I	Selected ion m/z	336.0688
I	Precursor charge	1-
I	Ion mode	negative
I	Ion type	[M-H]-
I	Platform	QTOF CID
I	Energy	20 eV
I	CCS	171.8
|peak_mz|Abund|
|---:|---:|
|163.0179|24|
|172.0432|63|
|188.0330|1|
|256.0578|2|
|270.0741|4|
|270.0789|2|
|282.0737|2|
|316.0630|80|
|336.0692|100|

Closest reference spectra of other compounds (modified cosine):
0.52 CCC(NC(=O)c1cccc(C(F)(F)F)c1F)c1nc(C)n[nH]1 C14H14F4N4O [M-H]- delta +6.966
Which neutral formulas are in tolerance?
C14H15F4NO2S (+0.3 ppm), C11H16FN3O6S (+5.0 ppm), C17H12ClN5O (+9.0 ppm); 87 CHNOPSFCl formulas within 10 ppm
Empirical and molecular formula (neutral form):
C14H15F4NO2S
Fragment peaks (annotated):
316.0630 C14H13F3NO2S-, 270.0741 C13H11F3NO2-, 172.0432 C7H10NO2S-, 163.0179 C7H3F4-
Structural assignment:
c1ccc(C(=O)NCC2(O)CCSCC2)c(F)c1C(F)(F)F
Any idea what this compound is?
2-fluoro-N-[(4-hydroxythian-4-yl)methyl]-3-(trifluoromethyl)benzamide
